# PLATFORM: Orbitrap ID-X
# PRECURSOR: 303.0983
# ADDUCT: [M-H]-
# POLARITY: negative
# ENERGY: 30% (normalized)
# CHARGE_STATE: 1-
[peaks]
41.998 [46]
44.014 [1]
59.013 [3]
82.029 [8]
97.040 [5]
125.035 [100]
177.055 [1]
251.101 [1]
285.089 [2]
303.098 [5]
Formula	C15H16N2O5
Smiles	COc1cccc(C(CC(=O)O)NC(=O)c2ncoc2C)c1
